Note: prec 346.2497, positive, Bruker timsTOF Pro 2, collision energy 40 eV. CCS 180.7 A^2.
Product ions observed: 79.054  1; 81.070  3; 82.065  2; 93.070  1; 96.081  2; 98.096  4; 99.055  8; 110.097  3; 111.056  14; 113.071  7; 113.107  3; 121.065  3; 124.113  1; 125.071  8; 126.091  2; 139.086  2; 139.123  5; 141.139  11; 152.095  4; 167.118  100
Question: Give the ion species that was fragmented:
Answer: [M+H]+
Question: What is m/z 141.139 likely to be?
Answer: C8H17N2+
Question: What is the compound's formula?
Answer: C20H31N3O2
Question: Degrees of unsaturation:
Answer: 7
Question: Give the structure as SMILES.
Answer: N(CCc1ccc(OC(C)C)cc1)C(=O)N1CCC2CCC(C1)N2C
